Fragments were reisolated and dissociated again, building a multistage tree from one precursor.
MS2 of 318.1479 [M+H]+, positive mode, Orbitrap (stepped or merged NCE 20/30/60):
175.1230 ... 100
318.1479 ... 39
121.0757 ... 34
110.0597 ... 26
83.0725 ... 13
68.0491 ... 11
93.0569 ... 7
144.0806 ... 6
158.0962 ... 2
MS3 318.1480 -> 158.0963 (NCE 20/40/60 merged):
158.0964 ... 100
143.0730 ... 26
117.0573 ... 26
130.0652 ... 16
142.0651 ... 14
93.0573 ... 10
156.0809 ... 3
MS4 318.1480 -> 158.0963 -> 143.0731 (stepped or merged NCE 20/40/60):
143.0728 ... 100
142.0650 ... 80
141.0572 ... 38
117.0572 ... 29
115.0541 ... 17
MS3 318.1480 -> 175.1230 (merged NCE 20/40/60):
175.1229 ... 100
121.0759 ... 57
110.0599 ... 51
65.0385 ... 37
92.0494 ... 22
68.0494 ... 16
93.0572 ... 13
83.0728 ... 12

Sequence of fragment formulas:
C16H21ClN5+ -(C5H9ClN4)-> C11H12N+ -(CH3)-> C10H9N+
C16H21ClN5+ -(C5H6ClN3)-> C11H15N2+
formula	C16H20ClN5
smiles	CN(c1ncc(Cl)cn1)C1CCN(Cc2ccccn2)CC1
